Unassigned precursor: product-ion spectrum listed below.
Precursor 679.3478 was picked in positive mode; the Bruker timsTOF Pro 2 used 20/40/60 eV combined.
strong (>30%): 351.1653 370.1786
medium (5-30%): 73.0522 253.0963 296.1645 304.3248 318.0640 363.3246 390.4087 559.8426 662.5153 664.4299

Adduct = [2M+Na]+
Formula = C19H24N2O3
Smiles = CCCC1(CO)CCN(C(=O)Cn2ccc(=O)c3ccccc32)C1
